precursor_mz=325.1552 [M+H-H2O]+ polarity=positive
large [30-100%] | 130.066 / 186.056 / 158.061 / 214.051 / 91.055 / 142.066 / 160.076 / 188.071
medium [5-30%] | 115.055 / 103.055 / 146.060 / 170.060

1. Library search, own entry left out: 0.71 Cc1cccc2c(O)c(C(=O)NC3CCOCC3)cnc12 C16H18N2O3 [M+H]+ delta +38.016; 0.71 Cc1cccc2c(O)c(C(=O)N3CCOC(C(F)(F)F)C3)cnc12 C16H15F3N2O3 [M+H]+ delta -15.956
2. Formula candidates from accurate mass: C19H22N2O4 (+1.6 ppm), C12H19F5N6 (-1.9 ppm), C9H21ClF2N10 (-6.5 ppm); 57 CHNOPSFCl formulas within 10 ppm
3. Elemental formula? C19H22N2O4
4. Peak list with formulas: 186.056 C11H8NO2+; 158.061 C10H8NO+; 130.066 C9H8N+
5. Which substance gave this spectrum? 3-{[5-(ethylcarbamoyl)-2-methylphenyl]carbamoyl}bicyclo[2.2.1]hept-5-ene-2-carboxylic acid
6. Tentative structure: c1(C)ccc(C(=O)NCC)cc1NC(=O)C1C2C=CC(C2)C1C(=O)O
7. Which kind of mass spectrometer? Bruker timsTOF Pro 2
8. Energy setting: 60 eV
9. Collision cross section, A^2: 180.2
